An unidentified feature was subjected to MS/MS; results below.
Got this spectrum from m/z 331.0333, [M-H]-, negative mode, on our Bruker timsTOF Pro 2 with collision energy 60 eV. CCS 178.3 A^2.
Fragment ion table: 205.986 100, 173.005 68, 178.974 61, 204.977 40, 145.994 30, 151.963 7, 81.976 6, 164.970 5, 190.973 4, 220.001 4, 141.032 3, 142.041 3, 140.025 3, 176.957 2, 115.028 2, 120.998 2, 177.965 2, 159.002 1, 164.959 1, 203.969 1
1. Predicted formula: C14H12N4O2S2
2. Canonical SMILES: CNC(=O)C1(C(=O)Nc2nc3ccc4scnc4c3s2)CC1
